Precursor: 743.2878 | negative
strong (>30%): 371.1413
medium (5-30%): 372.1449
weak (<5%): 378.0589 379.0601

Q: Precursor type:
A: [2M-H]-
Q: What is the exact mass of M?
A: 372.1485
Q: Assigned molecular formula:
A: C20H21FN2O4
Q: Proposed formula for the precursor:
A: C40H41F2N4O8-
Q: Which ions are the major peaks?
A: 371.1413 C20H20FN2O4-
Q: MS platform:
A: Bruker timsTOF Pro 2
Q: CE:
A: 20 eV
Q: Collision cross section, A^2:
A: 265.1
